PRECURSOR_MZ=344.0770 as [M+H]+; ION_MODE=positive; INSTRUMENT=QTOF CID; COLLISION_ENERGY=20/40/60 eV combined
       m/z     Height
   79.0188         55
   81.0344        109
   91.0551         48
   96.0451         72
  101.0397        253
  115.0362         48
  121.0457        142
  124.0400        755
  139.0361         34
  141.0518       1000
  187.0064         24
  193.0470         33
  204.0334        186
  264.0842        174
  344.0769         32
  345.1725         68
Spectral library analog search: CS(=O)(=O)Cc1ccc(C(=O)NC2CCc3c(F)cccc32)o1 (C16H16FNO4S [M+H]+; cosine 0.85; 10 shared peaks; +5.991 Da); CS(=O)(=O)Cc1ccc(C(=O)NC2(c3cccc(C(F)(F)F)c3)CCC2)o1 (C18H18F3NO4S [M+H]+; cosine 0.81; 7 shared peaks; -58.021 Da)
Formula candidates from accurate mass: C9H15ClFN5O6 (+0.7 ppm), C15H15F2NO4S (+2.2 ppm), C10H16ClF2N5O2S (+4.6 ppm); 94 CHNOPSFCl formulas within 10 ppm
So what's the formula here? C15H15F2NO4S
Product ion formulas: 204.0334 C7H10NO4S+, 141.0518 C8H7F2+, 115.0362 C6H5F2+
Canonical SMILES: Fc1ccc(C(C)NC(=O)c2ccc(CS(C)(=O)=O)o2)cc1F
